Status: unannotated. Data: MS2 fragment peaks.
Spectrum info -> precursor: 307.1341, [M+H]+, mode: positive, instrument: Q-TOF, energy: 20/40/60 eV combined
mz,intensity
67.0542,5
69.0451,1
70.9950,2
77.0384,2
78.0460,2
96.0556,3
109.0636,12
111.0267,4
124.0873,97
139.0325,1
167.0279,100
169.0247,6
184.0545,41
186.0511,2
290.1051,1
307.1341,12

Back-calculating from [M+H]+, 307.1341 - 1.0073 yields a neutral mass of 306.1268 Da.
39 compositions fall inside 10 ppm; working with C13H18N6OS (+1.8 ppm; RDBE 8).
Observed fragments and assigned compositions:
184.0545 C7H10N3OS+, loss of C6H9N3
167.0279 C7H7N2OS+, loss of C6H12N4
124.0873 C6H10N3+, loss of C7H9N3OS
96.0556 C4H6N3+, loss of C9H13N3OS
Spectrum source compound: CCc1n[nH]c(C(C)Sc2nnc(C)c(C)c2C(N)=O)n1, C13H18N6OS.
